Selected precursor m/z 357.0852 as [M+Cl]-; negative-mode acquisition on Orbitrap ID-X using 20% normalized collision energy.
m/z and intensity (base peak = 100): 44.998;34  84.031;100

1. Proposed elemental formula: C14H13F3N6
2. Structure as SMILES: CN(CCc1ccncc1)c1ccc2nnc(C(F)(F)F)n2n1
